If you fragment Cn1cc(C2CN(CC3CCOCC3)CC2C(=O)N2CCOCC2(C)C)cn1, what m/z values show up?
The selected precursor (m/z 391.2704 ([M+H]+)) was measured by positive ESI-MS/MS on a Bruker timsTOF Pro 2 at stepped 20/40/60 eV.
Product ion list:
**Intense [> 30 %]** 391.271 [C21H35N4O3+]
**Moderate [5–30 %]** 95.061 [C5H7N2+], 97.065 [C6H9O+], 99.081 [C6H11O+], 121.076 [C7H9N2+], 149.071 [C8H9N2O+], 276.171 [C15H22N3O2+]
**Faint [≤ 5 %]** 222.160 [C12H20N3O+]
